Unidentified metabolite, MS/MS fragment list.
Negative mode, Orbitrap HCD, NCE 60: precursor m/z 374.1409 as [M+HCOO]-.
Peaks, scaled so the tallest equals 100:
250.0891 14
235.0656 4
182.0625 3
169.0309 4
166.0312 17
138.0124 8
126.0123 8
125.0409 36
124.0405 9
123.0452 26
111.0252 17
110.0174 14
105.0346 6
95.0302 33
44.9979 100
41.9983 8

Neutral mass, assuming [M+HCOO]-: 374.1409 - 44.9982 = 329.1427 Da.
Of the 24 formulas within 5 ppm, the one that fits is C19H20FNO3 (-0.1 ppm, RDBE 10).
Fragment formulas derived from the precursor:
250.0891 C13H13FNO3-, loss of C7H8O2
166.0312 C8H5FNO2-, loss of C12H16O3
138.0124 C7H3FO2-, loss of C13H18NO3
125.0409 C7H6FO-, loss of C13H15NO4
124.0405 C6H6NO2-, loss of C14H15FO3
111.0252 C6H4FO-, loss of C14H17NO4
110.0174 C6H3FO-, loss of C14H18NO4
95.0302 C6H4F-, loss of C14H17NO5
41.9983 CNO-, loss of C19H21FO4; cyanate
Record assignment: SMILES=COc1ccc(C(=O)NCC(O)(c2ccccc2)C2CC2)cc1F; formula=C19H20FNO3
